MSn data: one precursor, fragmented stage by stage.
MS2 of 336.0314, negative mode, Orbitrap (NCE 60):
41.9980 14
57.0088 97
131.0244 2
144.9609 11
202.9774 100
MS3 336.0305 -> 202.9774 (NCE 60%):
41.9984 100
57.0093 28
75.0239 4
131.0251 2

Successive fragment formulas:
C15H12Cl2N3O2- -(C8H7NO)-> C7H5Cl2N2O-
Precursor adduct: [M-H]-
Molecular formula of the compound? C15H13Cl2N3O2
Putative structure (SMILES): Cc1cccc(NC(=O)NNC(=O)c2ccc(Cl)c(Cl)c2)c1
